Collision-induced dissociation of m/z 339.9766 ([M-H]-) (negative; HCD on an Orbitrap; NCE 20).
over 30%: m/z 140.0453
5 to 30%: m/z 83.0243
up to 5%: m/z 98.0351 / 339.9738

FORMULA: C12H12BrN3O2S
PRECURSOR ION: C12H11BrN3O2S-
RDBE: 8
GROUPS: amide, thioether, benzene ring, aryl bromide
SMILES: CC(=O)NC1=NN(C(C)=O)C(c2ccc(Br)cc2)S1
